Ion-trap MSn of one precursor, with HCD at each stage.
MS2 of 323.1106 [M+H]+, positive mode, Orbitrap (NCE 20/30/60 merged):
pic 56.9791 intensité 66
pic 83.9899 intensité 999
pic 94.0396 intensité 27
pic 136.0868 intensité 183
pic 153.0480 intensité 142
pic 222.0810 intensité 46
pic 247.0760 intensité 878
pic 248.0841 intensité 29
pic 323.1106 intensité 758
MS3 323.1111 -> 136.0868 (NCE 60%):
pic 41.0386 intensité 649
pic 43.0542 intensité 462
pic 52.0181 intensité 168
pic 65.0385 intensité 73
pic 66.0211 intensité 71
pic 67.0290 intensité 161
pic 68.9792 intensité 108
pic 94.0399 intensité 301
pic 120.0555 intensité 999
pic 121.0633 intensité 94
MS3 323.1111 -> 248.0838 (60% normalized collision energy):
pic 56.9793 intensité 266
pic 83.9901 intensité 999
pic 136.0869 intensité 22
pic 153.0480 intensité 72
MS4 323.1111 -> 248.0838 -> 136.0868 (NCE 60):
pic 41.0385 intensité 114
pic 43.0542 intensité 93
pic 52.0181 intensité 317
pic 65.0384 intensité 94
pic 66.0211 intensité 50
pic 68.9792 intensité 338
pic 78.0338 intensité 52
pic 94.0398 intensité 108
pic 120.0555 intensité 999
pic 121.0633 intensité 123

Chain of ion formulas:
C13H19N6S2+ -(C3H7S)-> C10H12N6S+
- Molecular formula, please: C13H18N6S2
- Propose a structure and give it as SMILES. CCCSCc1nnc2sc(-c3cc(C(C)C)[nH]n3)nn12
